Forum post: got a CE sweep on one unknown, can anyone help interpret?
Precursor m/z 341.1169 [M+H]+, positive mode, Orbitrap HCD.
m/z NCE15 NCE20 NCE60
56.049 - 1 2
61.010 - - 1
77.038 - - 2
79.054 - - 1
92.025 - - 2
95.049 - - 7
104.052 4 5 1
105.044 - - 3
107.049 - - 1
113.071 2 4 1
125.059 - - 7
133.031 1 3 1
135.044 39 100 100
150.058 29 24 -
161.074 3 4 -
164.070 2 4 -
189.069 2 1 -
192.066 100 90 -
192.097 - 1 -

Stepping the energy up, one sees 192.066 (C10H10NO3+) lose its lead to 135.044 (C8H7O2+).
1. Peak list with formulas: 192.066 C10H10NO3+, 150.058 C5H12NO2S+, 135.044 C8H7O2+
2. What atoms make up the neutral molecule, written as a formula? C15H20N2O5S
3. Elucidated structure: COc1ccc(C(=O)NCC(=O)NC(CCSC)C(=O)O)cc1
